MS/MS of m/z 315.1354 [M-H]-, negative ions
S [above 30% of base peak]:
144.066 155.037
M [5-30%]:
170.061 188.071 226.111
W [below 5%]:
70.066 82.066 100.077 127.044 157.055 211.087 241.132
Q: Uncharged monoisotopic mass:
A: 316.1423
Q: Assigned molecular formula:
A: C17H20N2O4
Q: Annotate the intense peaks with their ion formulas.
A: 241.132 C15H17N2O-; 170.061 C11H8NO-; 155.037 C7H7O4-; 144.066 C6H10NO3-
Q: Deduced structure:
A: Cn1cc(CC(=O)N2CCOC(CC(=O)O)C2)c2ccccc21
Q: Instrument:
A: Bruker timsTOF Pro 2
Q: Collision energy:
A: 40 eV
Q: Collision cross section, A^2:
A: 182.4
